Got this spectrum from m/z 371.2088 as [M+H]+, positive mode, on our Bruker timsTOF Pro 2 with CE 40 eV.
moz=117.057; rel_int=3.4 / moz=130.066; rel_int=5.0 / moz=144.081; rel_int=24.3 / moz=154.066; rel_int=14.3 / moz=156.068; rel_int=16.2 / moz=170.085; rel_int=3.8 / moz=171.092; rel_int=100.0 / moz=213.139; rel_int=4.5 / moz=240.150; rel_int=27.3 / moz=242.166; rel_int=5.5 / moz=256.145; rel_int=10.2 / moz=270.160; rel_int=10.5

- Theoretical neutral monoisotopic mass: 370.2005
- Give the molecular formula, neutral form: C20H26N4O3
- Ring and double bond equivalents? 10
- Functional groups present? ester; amide; primary amine; benzene ring; pyrazole
- Canonical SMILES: CCOC(=O)C(N)C(=O)N1Cc2cnn(-c3ccccc3)c2CC(C)(C)C1
- Give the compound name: ethyl 2-amino-3-{7,7-dimethyl-1-phenyl-1H,4H,5H,6H,7H,8H-pyrazolo[4,3-c]azepin-5-yl}-3-oxopropanoate
